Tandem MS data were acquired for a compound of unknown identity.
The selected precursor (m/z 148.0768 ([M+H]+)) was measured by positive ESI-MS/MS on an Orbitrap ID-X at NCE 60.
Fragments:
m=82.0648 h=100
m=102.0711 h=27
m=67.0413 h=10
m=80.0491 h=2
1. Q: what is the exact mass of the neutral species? 147.0696
2. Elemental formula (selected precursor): C6H11FNO2+
3. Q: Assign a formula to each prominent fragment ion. 102.0711 C5H9FN+, 82.0648 C5H8N+, 67.0413 C4H5N+
4. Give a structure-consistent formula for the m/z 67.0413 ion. C4H5N+
5. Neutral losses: CH2O2 (formic acid (or H2O + CO)) to 102.0711
6. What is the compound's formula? C6H10FNO2
7. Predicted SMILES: CN1CC(F)CC1C(=O)O
